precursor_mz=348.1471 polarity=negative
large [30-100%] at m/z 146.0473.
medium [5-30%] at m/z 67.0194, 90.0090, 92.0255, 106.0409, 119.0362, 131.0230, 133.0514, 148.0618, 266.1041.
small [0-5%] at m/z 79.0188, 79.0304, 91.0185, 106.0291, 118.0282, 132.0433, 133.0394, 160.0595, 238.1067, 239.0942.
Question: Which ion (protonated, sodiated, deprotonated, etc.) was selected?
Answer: [M-H]-
Question: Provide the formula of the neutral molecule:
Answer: C19H19N5O2
Question: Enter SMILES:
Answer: Cn1ncc2c(NCc3cccc(COCc4ccco4)c3)ncnc21
Question: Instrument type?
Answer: Bruker timsTOF Pro 2
Question: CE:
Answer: 60 eV
Question: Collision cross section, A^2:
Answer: 183.7
